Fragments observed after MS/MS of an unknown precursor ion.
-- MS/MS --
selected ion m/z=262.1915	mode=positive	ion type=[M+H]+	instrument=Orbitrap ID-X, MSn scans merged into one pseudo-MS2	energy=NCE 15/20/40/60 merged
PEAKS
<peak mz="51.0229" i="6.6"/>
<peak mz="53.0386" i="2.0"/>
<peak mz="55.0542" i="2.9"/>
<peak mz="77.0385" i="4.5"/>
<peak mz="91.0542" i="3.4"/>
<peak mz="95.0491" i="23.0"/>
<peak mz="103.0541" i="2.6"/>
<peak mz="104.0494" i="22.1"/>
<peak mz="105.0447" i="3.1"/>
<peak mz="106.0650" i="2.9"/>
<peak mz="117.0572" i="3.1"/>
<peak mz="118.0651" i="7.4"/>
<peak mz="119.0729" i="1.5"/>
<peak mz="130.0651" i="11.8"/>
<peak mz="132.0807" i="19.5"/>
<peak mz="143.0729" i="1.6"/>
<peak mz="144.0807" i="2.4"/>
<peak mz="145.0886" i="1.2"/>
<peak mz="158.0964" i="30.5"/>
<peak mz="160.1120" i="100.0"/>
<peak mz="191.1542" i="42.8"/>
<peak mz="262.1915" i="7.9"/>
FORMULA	C15H23N3O
SMILES	CCNC(=O)N(C)C1CCCN(c2ccccc2)C1
